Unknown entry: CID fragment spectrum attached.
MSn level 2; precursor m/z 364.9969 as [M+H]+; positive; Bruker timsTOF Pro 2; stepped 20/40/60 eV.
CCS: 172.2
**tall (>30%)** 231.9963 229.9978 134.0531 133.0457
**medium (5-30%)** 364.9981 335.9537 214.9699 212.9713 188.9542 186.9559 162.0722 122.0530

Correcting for [M+H]+, the parent compound comes out at 364.9969 - 1.0073 = 363.9896 Da.
Elemental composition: C12H14BrFN2O3S, +1.0 ppm, RDBE 6.
Identify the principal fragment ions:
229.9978 C9H10BrFN+, loss of C3H5NO3S
212.9713 C9H7BrF+, loss of C3H8N2O3S
186.9559 C7H5BrF+, loss of C5H10N2O3S
134.0531 C9H7F+, loss of C3H8BrN2O3S
133.0457 C9H6F+, loss of C3H9BrN2O3S
Putative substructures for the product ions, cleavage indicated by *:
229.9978 *NC1CC1c1ccc(Br)c(F)c1
212.9713 *C1CC1c1ccc(Br)c(F)c1
186.9559 *C(*)c1ccc(Br)c(F)c1
134.0531 *c1ccc(C2CC2*)cc1F
This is N-[(1R,2S)-2-(4-bromo-3-fluorophenyl)cyclopropyl]-2-(methylsulfamoyl)acetamide (C12H14BrFN2O3S): CNS(=O)(=O)CC(=O)NC1CC1c1ccc(Br)c(F)c1
